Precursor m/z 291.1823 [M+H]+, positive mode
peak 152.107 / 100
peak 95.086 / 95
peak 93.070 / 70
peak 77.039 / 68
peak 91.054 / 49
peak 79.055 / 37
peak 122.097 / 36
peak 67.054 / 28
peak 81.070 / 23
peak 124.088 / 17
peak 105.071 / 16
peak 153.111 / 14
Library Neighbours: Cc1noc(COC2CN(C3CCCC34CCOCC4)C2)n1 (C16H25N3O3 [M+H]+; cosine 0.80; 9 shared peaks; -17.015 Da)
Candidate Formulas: C15H22N4O2 (+2.6 ppm), C12H26N4O2S (-9.0 ppm), C10H20F2N8 (-9.9 ppm); 12 CHNOPSFCl formulas within 10 ppm
Formula: C15H22N4O2
Groups: amide, tertiary amine, pyrrolidine, pyrazole
Smiles: Cc1n[nH]c(C)c1NC(=O)CN1CC2C3CCC(O3)C2C1
Instrument: Bruker timsTOF Pro 2
Collision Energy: 60 eV
Ccs: 171.6
